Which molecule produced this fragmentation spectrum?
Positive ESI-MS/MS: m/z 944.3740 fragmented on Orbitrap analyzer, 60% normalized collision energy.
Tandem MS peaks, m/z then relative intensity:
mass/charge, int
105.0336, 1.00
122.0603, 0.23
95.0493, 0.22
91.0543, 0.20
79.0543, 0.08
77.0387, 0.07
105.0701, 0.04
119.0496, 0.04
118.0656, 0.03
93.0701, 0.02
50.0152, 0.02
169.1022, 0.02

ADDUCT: [M+H]+
FORMULA: C50H57NO17
SMILES: CC(=O)OC12COC1CC(OC1OCC(O)C(O)C1O)C1(C)C(=O)C(O)C3=C(C)C(OC(=O)C(O)C(NC(=O)c4ccccc4)c4ccccc4)CC(O)(C(OC(=O)c4ccccc4)C21)C3(C)C
NAME: 10-Deacetyl-7-xylosyl Paclitaxel
MAIN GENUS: Taxus
